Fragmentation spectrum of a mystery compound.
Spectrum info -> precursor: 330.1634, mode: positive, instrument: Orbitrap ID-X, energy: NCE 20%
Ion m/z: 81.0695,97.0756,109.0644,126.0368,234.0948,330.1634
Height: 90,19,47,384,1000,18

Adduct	[M+H]+
Formula	C18H23N3OS
Groups	amide; thiophene; pyrazole
Smiles	Cc1cc(C)n(C(CNC(=O)C2CC=CCC2)c2cccs2)n1
